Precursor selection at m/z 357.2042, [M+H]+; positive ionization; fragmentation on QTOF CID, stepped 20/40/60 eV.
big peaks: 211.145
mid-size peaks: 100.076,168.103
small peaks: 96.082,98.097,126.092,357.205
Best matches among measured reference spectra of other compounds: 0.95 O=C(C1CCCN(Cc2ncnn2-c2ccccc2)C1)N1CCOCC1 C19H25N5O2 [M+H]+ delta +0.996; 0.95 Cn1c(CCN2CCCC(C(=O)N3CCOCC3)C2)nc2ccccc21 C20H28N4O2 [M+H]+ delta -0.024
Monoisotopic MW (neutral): 356.1961
Which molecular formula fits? C18H24N6O2
What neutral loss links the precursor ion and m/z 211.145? C7H6N4
Any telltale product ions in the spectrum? 100.076 = methylene-morpholinium
Top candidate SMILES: O1CCN(C(=O)C2CCCN(Cc3nnnn3-c3ccccc3)C2)CC1
Identify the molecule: 4-{1-[(1-phenyl-1H-1,2,3,4-tetrazol-5-yl)methyl]piperidine-3-carbonyl}morpholine
